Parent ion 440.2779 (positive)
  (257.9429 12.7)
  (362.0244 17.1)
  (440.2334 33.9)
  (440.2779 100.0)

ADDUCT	[M+Na]+
NEUTRAL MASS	417.2879
CANDIDATE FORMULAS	C22H40FNO5 (-0.9 ppm), C25H39NO4 (+1.8 ppm), C20H40ClN5O2 (+3.9 ppm), C19H40N5O3P (+4.3 ppm); 13 CHNOPSFCl formulas within 5 ppm
FORMULA	C25H39NO4
CLASS	Isoindolines
SMILES	COC1CC(=O)C23C(=O)NC(CC(C)C)C2C(C)C(C)=CC3C=C(C)CCCC1O
INSTRUMENT	Orbitrap ID-X
COLLISION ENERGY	20% (normalized)
